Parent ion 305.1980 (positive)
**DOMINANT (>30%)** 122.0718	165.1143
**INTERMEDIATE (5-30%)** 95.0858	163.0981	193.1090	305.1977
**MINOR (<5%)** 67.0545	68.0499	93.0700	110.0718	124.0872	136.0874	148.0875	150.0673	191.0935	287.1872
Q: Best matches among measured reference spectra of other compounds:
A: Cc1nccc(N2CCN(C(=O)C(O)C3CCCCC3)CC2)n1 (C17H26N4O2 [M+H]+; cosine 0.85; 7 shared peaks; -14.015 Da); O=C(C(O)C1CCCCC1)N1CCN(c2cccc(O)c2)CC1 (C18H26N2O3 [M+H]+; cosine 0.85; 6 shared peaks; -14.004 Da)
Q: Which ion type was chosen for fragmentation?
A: [M+H]+
Q: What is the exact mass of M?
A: 304.1899
Q: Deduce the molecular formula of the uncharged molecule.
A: C16H24N4O2
Q: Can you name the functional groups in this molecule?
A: amide; alcohol
Q: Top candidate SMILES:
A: O=C(C(O)C1CCCCC1)N1CCn2c(nnc2C2CC2)C1
Q: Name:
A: 2-cyclohexyl-1-{3-cyclopropyl-5H,6H,7H,8H-[1,2,4]triazolo[4,3-a]pyrazin-7-yl}-2-hydroxyethan-1-one
Q: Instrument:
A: Bruker timsTOF Pro 2
Q: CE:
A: 40 eV
Q: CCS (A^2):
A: 177.8
